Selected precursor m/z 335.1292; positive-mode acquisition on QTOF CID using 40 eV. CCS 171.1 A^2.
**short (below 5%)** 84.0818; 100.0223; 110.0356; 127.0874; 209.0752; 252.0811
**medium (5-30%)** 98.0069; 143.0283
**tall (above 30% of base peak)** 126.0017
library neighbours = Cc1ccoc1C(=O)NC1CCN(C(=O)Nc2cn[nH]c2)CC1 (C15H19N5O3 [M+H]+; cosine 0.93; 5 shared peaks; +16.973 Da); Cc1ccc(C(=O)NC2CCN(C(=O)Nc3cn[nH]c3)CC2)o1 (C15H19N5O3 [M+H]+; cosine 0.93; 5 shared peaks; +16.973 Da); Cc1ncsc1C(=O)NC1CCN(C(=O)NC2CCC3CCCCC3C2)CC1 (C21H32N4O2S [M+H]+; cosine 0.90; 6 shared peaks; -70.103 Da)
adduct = [M+H]+
neutral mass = 334.1212
formula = C14H18N6O2S
smiles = C1CN(C(=O)Nc2cn[nH]c2)CCC1NC(=O)c1scnc1C
